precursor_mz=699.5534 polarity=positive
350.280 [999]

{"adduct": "[2M+H]+", "formula": "C20H35N3O2", "precursor_ion": "C40H71N6O4+", "fragments": "350.280 C20H36N3O2+", "instrument": "Bruker timsTOF Pro 2", "collision_energy": "20 eV", "ccs": "278.7"}
